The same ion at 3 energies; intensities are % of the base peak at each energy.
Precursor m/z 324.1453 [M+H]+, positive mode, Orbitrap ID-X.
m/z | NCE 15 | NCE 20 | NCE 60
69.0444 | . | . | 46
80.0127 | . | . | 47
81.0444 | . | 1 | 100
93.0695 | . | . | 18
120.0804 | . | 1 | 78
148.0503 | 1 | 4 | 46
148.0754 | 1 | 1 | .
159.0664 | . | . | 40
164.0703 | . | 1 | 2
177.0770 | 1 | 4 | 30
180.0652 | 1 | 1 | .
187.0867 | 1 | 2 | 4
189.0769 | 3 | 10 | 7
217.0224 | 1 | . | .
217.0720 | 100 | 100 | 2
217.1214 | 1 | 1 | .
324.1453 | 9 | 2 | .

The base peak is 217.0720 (C10H9N4O2+) when the collision energy is low and 81.0444 (C4H5N2+) when it is high.
{"formula": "C17H17N5O2", "smiles": "Cc1cccc(NC(=O)COc2cc(-n3cccn3)nc(C)n2)c1"}
